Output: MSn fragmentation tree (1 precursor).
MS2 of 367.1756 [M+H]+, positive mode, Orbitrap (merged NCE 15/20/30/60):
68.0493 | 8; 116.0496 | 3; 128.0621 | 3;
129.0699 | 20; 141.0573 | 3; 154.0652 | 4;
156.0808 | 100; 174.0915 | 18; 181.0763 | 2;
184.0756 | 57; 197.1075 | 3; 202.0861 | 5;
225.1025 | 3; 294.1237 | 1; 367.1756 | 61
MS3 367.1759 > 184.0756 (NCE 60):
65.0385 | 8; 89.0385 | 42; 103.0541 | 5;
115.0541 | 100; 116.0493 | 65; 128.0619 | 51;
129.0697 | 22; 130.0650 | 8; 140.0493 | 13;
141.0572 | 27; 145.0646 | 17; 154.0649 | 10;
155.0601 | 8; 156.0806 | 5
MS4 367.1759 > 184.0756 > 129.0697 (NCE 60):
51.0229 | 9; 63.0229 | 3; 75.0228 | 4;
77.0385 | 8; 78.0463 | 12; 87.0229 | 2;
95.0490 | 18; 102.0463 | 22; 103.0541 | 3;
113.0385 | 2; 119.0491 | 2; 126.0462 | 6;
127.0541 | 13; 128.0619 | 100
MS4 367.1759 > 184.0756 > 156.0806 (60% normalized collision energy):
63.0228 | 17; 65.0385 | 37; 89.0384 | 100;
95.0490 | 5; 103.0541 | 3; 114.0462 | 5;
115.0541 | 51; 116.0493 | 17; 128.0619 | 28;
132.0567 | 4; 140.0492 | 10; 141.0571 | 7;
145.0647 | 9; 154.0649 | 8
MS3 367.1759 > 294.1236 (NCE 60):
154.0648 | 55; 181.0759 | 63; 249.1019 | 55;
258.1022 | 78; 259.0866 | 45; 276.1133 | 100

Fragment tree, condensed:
C20H23N4O3+ -(C8H13N3O2)-> C12H10NO+ -(C2HNO)-> C10H9+
C20H23N4O3+ -(C8H13N3O2)-> C12H10NO+ -(CO)-> C11H10N+
C20H23N4O3+ -(C3H7NO)-> C17H16N3O2+
formula: C20H22N4O3
smiles: CCc1nnc(C2CC(O)CN2C(=O)c2cc3ccc(C)cc3nc2C)o1
name: (3R,5R)-1-(2,7-dimethylquinoline-3-carbonyl)-5-(5-ethyl-1,3,4-oxadiazol-2-yl)pyrrolidin-3-ol
